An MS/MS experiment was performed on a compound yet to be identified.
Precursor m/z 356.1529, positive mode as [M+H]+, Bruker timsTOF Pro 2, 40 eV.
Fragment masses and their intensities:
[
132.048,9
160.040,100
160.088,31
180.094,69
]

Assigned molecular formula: C18H18FN5O2
In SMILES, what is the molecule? Cc1nc2c(C(=O)NCC3CC(F)CN3c3cccnn3)cccc2o1
